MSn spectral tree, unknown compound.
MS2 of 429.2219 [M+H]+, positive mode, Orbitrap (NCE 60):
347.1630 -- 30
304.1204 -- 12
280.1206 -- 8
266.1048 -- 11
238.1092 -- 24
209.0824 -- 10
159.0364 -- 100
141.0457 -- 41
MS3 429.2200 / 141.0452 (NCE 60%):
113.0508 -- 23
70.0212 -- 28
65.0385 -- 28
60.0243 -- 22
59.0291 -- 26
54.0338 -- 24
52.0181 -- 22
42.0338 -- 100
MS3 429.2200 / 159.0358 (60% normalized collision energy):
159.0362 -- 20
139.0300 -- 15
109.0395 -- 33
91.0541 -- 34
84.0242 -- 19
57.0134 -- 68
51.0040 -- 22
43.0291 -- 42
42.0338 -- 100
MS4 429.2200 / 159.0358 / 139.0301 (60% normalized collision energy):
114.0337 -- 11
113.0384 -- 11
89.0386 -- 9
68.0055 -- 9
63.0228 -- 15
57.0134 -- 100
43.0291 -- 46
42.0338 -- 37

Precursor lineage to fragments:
C22H27F2N6O+, minus C13H22F2N4O gives C9H5N2+
{"formula": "C22H26F2N6O", "smiles": "CC(C)n1c(N2CC3CN(C(=O)c4cn(C)nc4C(F)F)CC3C2)nc2ccccc21"}
